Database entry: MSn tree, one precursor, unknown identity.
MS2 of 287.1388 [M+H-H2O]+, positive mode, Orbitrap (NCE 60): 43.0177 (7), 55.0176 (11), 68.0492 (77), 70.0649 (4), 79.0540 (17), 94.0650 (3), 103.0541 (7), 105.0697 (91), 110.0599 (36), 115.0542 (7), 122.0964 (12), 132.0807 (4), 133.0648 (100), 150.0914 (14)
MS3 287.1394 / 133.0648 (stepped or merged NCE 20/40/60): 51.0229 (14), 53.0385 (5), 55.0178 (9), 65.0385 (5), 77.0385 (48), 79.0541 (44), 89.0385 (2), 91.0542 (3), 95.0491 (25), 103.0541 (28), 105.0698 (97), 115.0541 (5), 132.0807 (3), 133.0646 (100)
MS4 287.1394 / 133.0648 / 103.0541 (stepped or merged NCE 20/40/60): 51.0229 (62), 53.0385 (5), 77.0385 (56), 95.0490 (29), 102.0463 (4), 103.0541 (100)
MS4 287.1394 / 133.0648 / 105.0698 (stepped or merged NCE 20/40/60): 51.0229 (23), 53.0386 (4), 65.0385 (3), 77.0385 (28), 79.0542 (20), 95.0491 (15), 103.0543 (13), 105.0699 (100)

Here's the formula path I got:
C16H19N2O3+, minus C7H10N2O2 gives C9H9O+, minus CH2O gives C8H7+
C16H19N2O3+, minus C7H10N2O2 gives C9H9O+, minus CO gives C8H9+
Which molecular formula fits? C16H20N2O4
Which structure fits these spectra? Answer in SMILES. Cc1noc(C)c1CC(=O)NCC1(O)CCCc2occc21
